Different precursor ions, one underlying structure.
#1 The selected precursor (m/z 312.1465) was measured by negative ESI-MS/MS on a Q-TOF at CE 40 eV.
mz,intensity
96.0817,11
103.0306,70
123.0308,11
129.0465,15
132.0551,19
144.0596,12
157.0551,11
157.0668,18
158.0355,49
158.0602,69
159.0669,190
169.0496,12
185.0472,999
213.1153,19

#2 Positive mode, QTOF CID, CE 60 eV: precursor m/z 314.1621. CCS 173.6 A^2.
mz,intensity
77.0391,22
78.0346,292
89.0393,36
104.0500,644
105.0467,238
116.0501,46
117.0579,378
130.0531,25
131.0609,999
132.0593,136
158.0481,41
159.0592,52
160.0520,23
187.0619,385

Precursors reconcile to 313.1538 from 312.1465 as [M-H]-; 313.1548 from 314.1621 as [M+H]+.
{"formula": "C16H19N5O2", "fragments": "from the [M-H]- precursor, 185.0472 C9H5N4O-, 159.0669 C8H7N4-, 103.0306 C6H3N2-", "smiles": "C=C(C)CN(CC)C(=O)C(=O)Nc1c[nH]nc1-c1ccccn1"}
